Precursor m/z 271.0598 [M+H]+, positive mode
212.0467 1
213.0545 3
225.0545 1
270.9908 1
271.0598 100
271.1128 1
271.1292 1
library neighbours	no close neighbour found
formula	C15H10O5
fragments	213.0545 C13H9O3+
groups	carboxylic acid, benzene ring
smiles	O=C(O)COc1ccc2c(=O)c3ccccc3oc2c1
instrument	Orbitrap ID-X
collision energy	20% (normalized)
